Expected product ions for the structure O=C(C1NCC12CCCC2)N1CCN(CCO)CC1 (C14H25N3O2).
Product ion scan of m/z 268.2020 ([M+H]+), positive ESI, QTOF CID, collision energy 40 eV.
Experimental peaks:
131.118|100, 109.065|99, 110.097|54, 81.070|52, 79.054|36, 88.076|22, 95.086|21, 77.039|16, 93.070|15, 91.054|8, 129.103|8, 113.108|7
Ion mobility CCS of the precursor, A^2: 167.9
